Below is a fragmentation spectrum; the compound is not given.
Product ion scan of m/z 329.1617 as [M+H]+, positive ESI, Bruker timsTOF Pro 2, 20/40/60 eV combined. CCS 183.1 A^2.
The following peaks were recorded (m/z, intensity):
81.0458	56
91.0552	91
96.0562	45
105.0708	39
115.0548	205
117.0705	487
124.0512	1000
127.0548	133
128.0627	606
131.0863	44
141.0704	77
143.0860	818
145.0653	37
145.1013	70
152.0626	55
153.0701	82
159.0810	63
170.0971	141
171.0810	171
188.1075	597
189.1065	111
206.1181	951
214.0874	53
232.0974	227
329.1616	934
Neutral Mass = 328.1535
Precursor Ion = C17H21N4O3+
Fragments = 206.1181 C12H16NO2+, 188.1075 C12H14NO+, 143.0860 C11H11+, 128.0627 C10H8+, 124.0512 C5H6N3O+
Diagnostic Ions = 91.0552 = benzyl/tropylium
Formula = C17H20N4O3
Rdbe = 10
Groups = carboxylic acid; urea; benzene ring; piperidine; pyrazole
Smiles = Cn1cc(NC(=O)N2CCC(c3ccccc3C(=O)O)CC2)cn1
